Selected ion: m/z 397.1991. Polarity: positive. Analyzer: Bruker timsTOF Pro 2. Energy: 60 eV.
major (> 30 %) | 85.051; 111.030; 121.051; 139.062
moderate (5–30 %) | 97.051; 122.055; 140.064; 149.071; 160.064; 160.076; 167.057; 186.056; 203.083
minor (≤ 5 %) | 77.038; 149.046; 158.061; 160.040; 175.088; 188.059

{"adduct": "[M+H]+", "neutral_mass": "396.1910", "precursor_ion": "C20H25N6O3+", "fragments": "203.083 C11H11N2O2+, 186.056 C11H8NO2+, 149.071 C8H9N2O+, 139.062 C5H7N4O+, 121.051 C5H5N4+, 111.030 C3H3N4O+, 97.051 C3H5N4+, 85.051 C2H5N4+", "diagnostic_ions": "77.038 = phenyl", "formula": "C20H24N6O3", "rdbe": "12", "groups": "amide; methoxy; benzene ring", "name": "N-(1-cyclohexyl-1H-1,2,4-triazol-3-yl)-3-[3-(4-methoxyphenyl)-1,2,4-oxadiazol-5-yl]propanamide", "smiles": "COc1ccc(-c2noc(CCC(=O)Nc3ncn(C4CCCCC4)n3)n2)cc1"}
